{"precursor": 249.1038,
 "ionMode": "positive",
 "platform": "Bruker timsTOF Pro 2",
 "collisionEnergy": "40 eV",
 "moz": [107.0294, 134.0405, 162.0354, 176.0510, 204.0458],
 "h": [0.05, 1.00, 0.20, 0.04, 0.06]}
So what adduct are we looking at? [M+H]+
Based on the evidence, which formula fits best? C13H13FN2O2
What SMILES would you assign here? Cc1oc(-c2ccccc2F)nc1C(=O)N(C)C
